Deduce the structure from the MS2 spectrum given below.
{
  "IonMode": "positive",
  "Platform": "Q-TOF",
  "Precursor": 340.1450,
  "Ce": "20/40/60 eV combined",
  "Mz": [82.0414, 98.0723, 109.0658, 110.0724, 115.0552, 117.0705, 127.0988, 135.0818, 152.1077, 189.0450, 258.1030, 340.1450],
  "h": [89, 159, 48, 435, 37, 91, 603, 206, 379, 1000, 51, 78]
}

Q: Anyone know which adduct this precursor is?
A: [M+H]+
Q: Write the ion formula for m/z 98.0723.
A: C4H8N3+
Q: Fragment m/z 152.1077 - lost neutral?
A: C5H8N4O2S
Q: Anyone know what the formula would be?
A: C14H21N5O3S
Q: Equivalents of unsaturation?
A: 7
Q: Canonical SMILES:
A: C1CC(c2ccc(C)o2)N(S(=O)(=O)NCc2nncn2CC)C1
